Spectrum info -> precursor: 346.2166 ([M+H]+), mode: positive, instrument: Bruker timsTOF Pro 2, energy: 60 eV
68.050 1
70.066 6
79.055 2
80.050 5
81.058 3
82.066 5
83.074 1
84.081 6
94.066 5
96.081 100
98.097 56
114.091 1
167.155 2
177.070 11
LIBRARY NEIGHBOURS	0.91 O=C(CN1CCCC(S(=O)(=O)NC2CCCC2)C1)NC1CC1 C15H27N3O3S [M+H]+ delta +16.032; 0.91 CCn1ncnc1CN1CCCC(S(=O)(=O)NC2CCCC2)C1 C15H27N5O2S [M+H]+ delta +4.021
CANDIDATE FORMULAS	C16H31N3O3S (+2.1 ppm), C18H29F2NO3 (-6.5 ppm), C9H28FN9O2S (+6.5 ppm); 25 CHNOPSFCl formulas within 10 ppm
FORMULA	C16H31N3O3S
GROUPS	amide; tertiary amine; sulfonamide; piperidine
SMILES	CCN(CC)C(=O)CN1CCCC(S(=O)(=O)NC2CCCC2)C1
